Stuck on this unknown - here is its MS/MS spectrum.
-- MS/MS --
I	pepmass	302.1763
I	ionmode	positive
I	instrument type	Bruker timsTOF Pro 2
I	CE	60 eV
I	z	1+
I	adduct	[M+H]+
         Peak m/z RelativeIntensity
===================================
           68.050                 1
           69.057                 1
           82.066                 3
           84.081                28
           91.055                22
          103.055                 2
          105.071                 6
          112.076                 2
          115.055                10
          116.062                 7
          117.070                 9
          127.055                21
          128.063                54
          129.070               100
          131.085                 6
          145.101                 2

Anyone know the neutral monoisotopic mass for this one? 301.1678. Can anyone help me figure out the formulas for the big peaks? 129.070 C10H9+, 128.063 C10H8+, 84.081 C5H10N+. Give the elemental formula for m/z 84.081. C5H10N+. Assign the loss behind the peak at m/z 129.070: C8H15NO3. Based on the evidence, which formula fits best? C18H23NO3. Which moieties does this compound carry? carboxylic acid, amide, benzene ring, pyrrolidine. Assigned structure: CC1(C(=O)O)CCN(C(=O)CC2CCc3ccccc3C2)C1.
